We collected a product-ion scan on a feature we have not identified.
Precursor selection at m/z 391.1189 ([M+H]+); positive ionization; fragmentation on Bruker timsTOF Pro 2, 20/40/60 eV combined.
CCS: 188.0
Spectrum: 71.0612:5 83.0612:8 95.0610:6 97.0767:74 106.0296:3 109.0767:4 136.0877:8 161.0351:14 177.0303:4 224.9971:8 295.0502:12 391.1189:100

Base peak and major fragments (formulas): 295.0502 C11H11N4O4S+, 161.0351 C8H5N2O2+, 136.0877 C7H10N3+, 97.0767 C5H9N2+, 83.0612 C4H7N2+. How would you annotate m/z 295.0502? C11H11N4O4S+. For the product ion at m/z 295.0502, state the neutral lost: C5H8N2. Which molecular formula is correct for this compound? C16H18N6O4S. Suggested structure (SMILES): Cn1ccnc1C1CNCCN1S(=O)(=O)c1ccc2[nH]c(=O)[nH]c(=O)c2c1.
